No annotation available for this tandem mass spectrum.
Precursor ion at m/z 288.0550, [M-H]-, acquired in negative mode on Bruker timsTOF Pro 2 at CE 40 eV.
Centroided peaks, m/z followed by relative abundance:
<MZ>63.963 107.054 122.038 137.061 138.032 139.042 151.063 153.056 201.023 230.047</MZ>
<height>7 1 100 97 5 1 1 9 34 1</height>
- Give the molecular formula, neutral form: C11H15NO6S
- Top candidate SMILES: COc1cc(OC)cc(S(=O)(=O)N(C)CC(=O)O)c1
